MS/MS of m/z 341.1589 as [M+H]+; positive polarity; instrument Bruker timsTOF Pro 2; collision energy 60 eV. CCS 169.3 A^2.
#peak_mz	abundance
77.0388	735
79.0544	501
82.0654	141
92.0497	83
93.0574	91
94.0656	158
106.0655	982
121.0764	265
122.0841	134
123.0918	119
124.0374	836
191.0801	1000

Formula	C16H19F3N4O
Smiles	Cc1cncc(CNC(=O)Cc2c(C)nn(CC(F)(F)F)c2C)c1
